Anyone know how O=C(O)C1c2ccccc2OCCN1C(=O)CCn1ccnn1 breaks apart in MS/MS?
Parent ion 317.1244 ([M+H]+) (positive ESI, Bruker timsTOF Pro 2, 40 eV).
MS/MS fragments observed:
>30%: 149.061, 148.077, 131.050, 121.066
5-30%: 248.092, 192.066, 133.030, 121.030
Collision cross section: 171.0
